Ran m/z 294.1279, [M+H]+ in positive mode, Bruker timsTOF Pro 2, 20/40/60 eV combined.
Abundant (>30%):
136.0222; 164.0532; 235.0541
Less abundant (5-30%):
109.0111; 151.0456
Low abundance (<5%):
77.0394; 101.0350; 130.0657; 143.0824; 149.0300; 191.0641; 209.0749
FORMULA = C14H19N3O2S
SMILES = CC(C)NC(=O)NC(=O)CN1CCSc2ccccc21
NAME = 1-[2-(3,4-dihydro-2H-1,4-benzothiazin-4-yl)acetyl]-3-(propan-2-yl)urea
